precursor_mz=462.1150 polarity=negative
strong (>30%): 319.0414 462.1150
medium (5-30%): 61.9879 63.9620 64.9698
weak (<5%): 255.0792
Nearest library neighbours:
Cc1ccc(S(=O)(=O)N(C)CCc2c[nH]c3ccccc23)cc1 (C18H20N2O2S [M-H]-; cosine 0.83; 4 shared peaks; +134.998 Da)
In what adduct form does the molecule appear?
[M-H]-
Which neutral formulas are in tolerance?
C16H17F4N7O5 (-1.0 ppm), C21H25N3O5S2 (-2.8 ppm), C20H25Cl2F2N3O3 (-3.9 ppm), C20H23FN5O3PS (-4.4 ppm); 152 CHNOPSFCl formulas within 5 ppm
Write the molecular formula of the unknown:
C21H25N3O5S2
Which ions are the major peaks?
319.0414 C11H15N2O5S2-, 64.9698 HO2S-, 63.9620 O2S-
double_bond_equivalents:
11
Predicted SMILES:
COc1ccc(N2CCCCS2(=O)=O)cc1S(=O)(=O)NCCc1c[nH]c2ccccc12
MS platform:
Orbitrap ID-X
Collision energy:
20% (normalized)
